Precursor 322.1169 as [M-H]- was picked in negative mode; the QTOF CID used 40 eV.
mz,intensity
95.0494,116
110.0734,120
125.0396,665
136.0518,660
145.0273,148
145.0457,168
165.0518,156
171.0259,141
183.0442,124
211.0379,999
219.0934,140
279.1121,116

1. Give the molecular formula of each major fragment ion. 211.0379 C11H6F3O-; 165.0518 C10H7F2-; 145.0457 C10H6F-; 136.0518 C6H6N3O-; 125.0396 C10H5-
2. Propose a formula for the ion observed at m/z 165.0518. C10H7F2-
3. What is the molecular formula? C16H16F3N3O
4. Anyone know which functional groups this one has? amide, benzene ring, pyrazole, trifluoromethyl
5. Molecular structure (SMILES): FC(F)(F)c1ccccc1C1CC1C(=O)Nc1c(C)n[nH]c1C
